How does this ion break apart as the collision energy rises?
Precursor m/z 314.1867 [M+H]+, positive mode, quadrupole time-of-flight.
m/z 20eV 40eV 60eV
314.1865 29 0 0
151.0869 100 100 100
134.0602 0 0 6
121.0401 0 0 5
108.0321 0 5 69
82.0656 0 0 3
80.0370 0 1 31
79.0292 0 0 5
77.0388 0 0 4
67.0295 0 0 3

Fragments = 151.0869 C8H11N2O+, 108.0321 C5H4N2O+, 80.0370 C4H4N2+
Formula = C18H23N3O2
Name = 2,7-dimethyl-4-[3-(2-methylpropyl)-1H-pyrazole-5-carbonyl]-3,4-dihydro-2H-1,4-benzoxazine
Smiles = Cc1ccc2c(c1)OC(C)CN2C(=O)c1cc(CC(C)C)n[nH]1
